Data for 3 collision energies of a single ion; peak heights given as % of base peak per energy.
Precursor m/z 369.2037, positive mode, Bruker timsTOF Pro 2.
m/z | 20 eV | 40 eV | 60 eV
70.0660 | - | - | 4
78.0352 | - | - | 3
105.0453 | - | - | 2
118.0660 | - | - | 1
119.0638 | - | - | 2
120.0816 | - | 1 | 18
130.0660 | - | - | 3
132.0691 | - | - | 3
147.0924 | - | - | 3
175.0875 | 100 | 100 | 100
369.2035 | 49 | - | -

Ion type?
[M+H]+
What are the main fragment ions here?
175.0875 C10H11N2O+; 120.0816 C8H10N+
Molecular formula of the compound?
C19H24N6O2
What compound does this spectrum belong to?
3-{1-[6-(pyrrolidin-1-yl)pyridine-3-carbonyl]piperidin-3-yl}-1H-pyrazole-5-carboxamide
Identify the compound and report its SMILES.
NC(=O)c1cc(C2CCCN(C(=O)c3ccc(N4CCCC4)nc3)C2)n[nH]1
